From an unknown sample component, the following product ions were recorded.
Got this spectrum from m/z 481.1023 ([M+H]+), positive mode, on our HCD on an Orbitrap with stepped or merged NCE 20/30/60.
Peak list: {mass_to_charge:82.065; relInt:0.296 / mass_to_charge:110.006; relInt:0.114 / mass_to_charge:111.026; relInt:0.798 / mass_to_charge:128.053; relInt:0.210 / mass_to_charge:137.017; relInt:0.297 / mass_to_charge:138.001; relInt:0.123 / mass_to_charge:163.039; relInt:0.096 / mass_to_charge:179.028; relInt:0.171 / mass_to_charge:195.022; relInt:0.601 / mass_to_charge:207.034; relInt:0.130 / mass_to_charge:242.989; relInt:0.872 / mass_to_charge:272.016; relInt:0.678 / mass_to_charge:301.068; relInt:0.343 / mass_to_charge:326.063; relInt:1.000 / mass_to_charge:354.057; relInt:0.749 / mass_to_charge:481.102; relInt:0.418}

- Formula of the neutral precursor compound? C20H24N4O4S3
- Translate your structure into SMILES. Cc1nc(-c2cc(S(=O)(=O)N3CCC(C(=O)NCCc4cccs4)CC3)c(C)s2)no1
